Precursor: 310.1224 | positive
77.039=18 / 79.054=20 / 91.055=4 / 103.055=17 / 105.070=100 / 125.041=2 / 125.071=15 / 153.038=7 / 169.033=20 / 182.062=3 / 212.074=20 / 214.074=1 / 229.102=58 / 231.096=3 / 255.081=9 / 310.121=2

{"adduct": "[M+H]+", "neutral_mass": "309.1147", "candidate_formulas": "C14H19N3O3S (+1.3 ppm), C12H24NO4PS (-4.0 ppm), C11H18ClF2N5O (-5.4 ppm); 38 CHNOPSFCl formulas within 10 ppm", "formula": "C14H19N3O3S", "precursor_ion": "C14H20N3O3S+", "smiles": "N(CCNC(=O)NCC#C)S(=O)(=O)c1cc(C)ccc1C", "name": "1-[2-(2,5-dimethylbenzenesulfonamido)ethyl]-3-(prop-2-yn-1-yl)urea", "instrument": "Bruker timsTOF Pro 2", "collision_energy": "stepped 20/40/60 eV", "ccs": "171.0"}
